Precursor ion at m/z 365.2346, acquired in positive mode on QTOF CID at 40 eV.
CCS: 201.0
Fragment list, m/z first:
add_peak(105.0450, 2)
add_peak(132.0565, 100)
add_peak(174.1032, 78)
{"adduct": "[M+H]+", "formula": "C22H28N4O", "smiles": "CC(C)n1ncc2cc(CN3CCC(OCc4ccccc4)CC3)cnc21", "name": "4-(benzyloxy)-1-{[1-(propan-2-yl)-1H-pyrazolo[3,4-b]pyridin-5-yl]methyl}piperidine"}
